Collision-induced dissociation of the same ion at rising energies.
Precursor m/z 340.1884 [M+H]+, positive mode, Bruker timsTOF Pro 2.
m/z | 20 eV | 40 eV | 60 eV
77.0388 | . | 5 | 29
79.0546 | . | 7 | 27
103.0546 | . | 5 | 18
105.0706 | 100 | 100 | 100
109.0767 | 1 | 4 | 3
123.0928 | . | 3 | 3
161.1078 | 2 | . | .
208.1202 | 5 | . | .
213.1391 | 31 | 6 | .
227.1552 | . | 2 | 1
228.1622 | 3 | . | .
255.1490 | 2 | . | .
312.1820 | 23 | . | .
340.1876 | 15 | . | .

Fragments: 213.1391 C14H17N2+; 105.0706 C8H9+; 103.0546 C8H7+; 79.0546 C6H7+; 77.0388 C6H5+
Formula: C17H21N7O
Smiles: Cc1ccc(Cn2nc(C)c(CCC(=O)Nc3nnn[nH]3)c2C)cc1
